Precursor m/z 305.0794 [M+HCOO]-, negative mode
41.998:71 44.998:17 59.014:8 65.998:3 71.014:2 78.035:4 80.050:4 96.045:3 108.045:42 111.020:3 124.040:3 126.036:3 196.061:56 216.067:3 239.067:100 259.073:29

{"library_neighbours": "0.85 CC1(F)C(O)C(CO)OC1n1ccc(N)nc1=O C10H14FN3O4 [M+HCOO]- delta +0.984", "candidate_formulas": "C11H17O5P (-0.6 ppm), C10H13FN2O5 (+1.3 ppm), C11H9FN6O (-3.8 ppm); 15 CHNOPSFCl formulas within 5 ppm", "formula": "C10H13FN2O5", "fragments": "239.067 C10H11N2O5-; 196.061 C9H10NO4-; 41.998 CNO-", "diagnostic_ions": "41.998 = cyanate", "rdbe": "5", "smiles": "CC1(F)C(O)C(CO)OC1n1ccc(=O)[nH]c1=O", "instrument": "Orbitrap ID-X, MSn scans merged into one pseudo-MS2", "collision_energy": "stepped or merged NCE 15/20/40/60"}
